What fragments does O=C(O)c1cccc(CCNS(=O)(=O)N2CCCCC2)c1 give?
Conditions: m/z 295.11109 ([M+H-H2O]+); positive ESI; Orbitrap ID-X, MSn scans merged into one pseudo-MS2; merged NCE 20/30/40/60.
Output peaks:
high (> 30 %): [79.02101,83.07267,84.08047,105.06966]
mid (5–30 %): [56.04924,70.06488,82.06485,98.05970,100.07537,133.06464,156.97437,174.98496,231.14925,295.10953]
